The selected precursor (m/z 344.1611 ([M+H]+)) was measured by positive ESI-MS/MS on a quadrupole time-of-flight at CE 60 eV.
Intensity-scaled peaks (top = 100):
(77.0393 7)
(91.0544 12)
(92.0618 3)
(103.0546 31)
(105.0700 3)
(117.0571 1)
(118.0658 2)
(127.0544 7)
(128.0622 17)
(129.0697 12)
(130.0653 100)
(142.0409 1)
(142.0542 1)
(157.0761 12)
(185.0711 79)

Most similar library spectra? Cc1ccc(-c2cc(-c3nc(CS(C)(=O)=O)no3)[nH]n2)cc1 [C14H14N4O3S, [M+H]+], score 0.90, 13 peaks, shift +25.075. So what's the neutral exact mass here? 343.1532. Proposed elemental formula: C18H21N3O4. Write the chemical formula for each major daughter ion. 185.0711 C11H9N2O+, 157.0761 C10H9N2+, 92.0618 C7H8+, 91.0544 C7H7+, 77.0393 C6H5+. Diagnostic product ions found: 77.0393 = phenyl. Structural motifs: carboxylic acid; amide; benzene ring; pyrazole. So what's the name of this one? 2-{1-[3-(4-methylphenyl)-1H-pyrazol-5-yl]-N-(oxan-4-yl)formamido}acetic acid. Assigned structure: Cc1ccc(-c2cc(C(=O)N(CC(=O)O)C3CCOCC3)[nH]n2)cc1.
